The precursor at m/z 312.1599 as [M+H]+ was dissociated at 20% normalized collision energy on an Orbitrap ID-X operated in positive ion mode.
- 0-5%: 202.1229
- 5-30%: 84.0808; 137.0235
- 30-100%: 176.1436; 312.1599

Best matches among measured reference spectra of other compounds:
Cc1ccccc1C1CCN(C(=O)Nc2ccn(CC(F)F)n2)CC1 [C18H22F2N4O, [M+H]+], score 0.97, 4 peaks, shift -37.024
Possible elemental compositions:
C12H27ClN3O2P (-1.0 ppm), C10H23FN5O3P (+1.2 ppm), C14H24F3NOS (-1.4 ppm), C19H21NO3 (+1.5 ppm); 14 CHNOPSFCl formulas within 5 ppm
Formula:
C19H21NO3
Structurally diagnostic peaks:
84.0808 = tetrahydropyridinium (piperidine type)
Degree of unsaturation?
10
Connectivity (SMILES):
O=C(c1ccc(O)cc1O)N1CCCCC1Cc1ccccc1
